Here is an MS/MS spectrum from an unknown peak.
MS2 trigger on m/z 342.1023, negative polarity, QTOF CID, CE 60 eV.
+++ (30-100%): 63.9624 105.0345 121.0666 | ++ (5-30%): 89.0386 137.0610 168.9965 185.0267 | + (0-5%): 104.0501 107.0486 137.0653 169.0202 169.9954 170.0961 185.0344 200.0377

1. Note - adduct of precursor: [M-H]-
2. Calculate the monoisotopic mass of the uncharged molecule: 343.1090
3. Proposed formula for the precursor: C15H20NO6S-
4. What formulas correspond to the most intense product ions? 200.0377 C8H10NO3S-; 185.0267 C8H9O3S-; 169.0202 C7H7NO2S-; 168.9965 C7H5O3S-; 121.0666 C8H9O-; 105.0345 C7H5O-; 89.0386 C7H5-; 63.9624 O2S-
5. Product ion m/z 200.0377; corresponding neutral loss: C7H10O3
6. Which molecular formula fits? C15H21NO6S
7. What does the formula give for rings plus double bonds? 6
8. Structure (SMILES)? COCc1cccc(S(=O)(=O)N2CCCC2(COC)C(=O)O)c1
